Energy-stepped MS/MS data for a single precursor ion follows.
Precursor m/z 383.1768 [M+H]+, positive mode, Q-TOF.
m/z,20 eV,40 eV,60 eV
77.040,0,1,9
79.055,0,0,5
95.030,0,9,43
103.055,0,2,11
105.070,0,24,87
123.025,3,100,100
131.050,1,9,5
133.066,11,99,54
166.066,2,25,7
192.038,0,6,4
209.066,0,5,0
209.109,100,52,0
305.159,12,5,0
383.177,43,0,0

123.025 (C7H4FO+) becomes the base peak at high energy, while 209.109 (C11H14FN2O+) holds that role at low energy.
Fragments: 209.109 C11H14FN2O+, 166.066 C9H9FNO+, 123.025 C7H4FO+, 105.070 C8H9+, 95.030 C6H4F+
Formula: C22H23FN2O3
Smiles: O=C(CC1CCOc2ccccc21)N1CCN(C(=O)c2cccc(F)c2)CC1
